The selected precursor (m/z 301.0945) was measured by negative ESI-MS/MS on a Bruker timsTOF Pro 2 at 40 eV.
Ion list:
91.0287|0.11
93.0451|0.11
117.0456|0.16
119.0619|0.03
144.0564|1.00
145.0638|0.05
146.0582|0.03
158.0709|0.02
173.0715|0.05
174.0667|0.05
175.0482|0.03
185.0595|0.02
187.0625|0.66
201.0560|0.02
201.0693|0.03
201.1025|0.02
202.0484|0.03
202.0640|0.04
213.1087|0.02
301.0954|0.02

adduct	[M-H]-
formula	C14H14N4O4
precursor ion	C14H13N4O4-
smiles	O=C(NC1CCOC1C(=O)O)c1cccc(-n2cccn2)n1
